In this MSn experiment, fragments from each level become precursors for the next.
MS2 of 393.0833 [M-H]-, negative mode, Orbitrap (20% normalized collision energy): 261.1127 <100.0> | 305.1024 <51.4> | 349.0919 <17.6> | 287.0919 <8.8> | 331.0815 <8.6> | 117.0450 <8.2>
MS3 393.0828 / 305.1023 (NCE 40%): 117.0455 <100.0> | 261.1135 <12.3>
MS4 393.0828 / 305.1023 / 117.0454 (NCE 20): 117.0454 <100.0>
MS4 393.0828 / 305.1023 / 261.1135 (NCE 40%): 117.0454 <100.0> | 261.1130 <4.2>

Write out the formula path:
C19H13N4O6-, minus C2O4 gives C17H13N4O2-, minus CO2 gives C16H13N4-
Elemental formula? C19H14N4O6. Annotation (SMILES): O=C(O)c1cc(Nc2ccccc2C(=O)O)nc(Nc2ccccc2C(=O)O)n1.
